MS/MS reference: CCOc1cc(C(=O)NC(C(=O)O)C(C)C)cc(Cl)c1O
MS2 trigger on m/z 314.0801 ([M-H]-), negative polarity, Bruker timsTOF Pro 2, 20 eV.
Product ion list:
314.079;100 [C14H17ClNO5-]|142.051;59 [C6H8NO3-]|171.021;55 [C8H8ClO2-]|234.113;53 [C13H16NO3-]|205.074;29 [C11H11NO3-]|270.090;20 [C13H17ClNO3-]|241.051;9|141.983;8 [C6H3ClO2-]|142.990;7 [C6H4ClO2-]|116.071;4 [C5H10NO2-]|99.045;3 [C5H7O2-]|242.060;3 [C11H13ClNO3-]|252.079;3 [C13H15ClNO2-]|226.027;2 [C10H9ClNO3-]|240.041;2 [C11H11ClNO3-]
CCS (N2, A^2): 178.5
